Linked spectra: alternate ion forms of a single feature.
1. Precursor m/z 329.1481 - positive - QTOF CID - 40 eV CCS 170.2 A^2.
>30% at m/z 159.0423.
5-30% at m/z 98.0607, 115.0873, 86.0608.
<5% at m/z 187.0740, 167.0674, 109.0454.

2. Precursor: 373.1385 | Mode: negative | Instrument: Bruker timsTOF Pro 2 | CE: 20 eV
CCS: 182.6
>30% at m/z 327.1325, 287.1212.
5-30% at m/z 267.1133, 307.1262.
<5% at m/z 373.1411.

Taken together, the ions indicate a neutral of 328.1408 from 329.1481 as [M+H]+; 328.1403 from 373.1385 as [M+HCOO]-.
What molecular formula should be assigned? C16H19F3N2O2. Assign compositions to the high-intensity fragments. from the [M+H]+ precursor, 159.0423 C8H6F3+, 115.0873 C5H11N2O+, 98.0607 C5H8NO+, 86.0608 C4H8NO+. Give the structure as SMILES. CC(Cc1ccc(C(F)(F)F)cc1)C(=O)N1CCC(C(N)=O)C1. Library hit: 1-{2-methyl-3-[4-(trifluoromethyl)phenyl]propanoyl}pyrrolidine-3-carboxamide.
